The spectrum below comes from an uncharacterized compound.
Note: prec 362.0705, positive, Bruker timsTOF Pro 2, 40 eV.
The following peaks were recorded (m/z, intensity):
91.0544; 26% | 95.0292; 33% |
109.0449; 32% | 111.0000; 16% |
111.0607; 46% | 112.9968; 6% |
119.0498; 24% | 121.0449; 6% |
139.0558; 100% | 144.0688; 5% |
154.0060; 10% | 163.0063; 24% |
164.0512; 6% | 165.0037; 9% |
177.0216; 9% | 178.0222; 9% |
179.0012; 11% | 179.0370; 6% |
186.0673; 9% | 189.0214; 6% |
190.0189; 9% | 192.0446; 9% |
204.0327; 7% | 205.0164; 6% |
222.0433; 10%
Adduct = [M+H]+
Formula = C17H13ClFN3O3
Groups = amide, benzene ring, aryl fluoride, aryl chloride
Smiles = O=C(Nc1nonc1-c1ccc(Cl)cc1)C(C)Oc1ccc(F)cc1
